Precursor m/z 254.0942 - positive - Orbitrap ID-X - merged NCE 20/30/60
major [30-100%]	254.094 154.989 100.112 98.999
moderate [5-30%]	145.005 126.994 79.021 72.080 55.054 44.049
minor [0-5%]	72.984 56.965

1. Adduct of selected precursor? [M+H-H2O]+
2. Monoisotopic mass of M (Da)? 271.0975
3. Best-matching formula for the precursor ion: C13H17ClNO2+
4. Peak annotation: 154.989 C7H4ClO2+; 126.994 C6H4ClO+; 100.112 C6H14N+; 98.999 C5H4Cl+; 72.080 C4H10N+; 55.054 C4H7+; 44.049 C2H6N+
5. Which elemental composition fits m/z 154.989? C7H4ClO2+
6. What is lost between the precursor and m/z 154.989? C6H13N
7. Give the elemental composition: C13H18ClNO3
8. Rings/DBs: 5
9. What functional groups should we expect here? amide; phenol; alcohol; benzene ring; aryl chloride
10. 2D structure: CCN(CC(C)(C)O)C(=O)c1cc(Cl)ccc1O
